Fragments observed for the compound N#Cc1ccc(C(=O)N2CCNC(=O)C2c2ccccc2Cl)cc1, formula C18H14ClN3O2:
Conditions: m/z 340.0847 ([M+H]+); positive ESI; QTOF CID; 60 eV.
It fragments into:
102.034:100 130.029:77 91.055:12 134.073:8 106.078:8 217.083:5 75.023:5 173.072:5
